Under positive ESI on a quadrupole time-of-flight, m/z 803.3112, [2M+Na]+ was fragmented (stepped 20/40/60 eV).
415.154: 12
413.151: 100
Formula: C20H26N2O4S
